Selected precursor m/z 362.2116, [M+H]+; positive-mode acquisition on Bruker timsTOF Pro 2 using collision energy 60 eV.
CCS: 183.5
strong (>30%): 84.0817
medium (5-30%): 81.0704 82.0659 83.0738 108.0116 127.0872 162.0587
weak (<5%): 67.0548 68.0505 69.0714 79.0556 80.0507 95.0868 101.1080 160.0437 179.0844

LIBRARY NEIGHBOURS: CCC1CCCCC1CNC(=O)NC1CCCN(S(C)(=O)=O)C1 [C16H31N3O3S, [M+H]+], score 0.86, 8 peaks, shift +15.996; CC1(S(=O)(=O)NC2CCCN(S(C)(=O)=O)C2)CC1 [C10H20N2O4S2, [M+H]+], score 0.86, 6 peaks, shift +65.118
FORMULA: C16H31N3O4S
SMILES: CC(C)CC1CC(NC(=O)NCC2CCN(S(C)(=O)=O)C2)CCO1
